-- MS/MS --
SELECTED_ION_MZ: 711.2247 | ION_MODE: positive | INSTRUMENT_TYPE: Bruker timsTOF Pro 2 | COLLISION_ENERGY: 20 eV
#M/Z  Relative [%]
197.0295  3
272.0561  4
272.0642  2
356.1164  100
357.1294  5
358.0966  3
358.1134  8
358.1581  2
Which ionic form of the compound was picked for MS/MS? [2M+H]+
Give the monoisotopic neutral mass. 355.1090
Neutral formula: C16H21NO6S
Key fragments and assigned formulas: 356.1164 C16H22NO6S+
